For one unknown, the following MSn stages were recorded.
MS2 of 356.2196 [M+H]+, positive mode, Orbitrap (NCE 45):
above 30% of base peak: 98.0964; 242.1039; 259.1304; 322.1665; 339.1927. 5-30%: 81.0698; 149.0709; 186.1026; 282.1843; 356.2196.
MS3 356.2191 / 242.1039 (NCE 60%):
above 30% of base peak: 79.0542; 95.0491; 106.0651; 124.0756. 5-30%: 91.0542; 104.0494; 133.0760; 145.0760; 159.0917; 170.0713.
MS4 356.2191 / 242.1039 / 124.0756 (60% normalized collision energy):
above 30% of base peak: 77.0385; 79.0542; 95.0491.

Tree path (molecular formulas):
C18H26N7O+, minus C6H14N2 gives C12H12N5O+
Write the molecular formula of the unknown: C18H25N7O. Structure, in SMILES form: Cc1ccc(Nc2cc(NC3CCCCC3N)nnc2C(N)=O)nc1C.
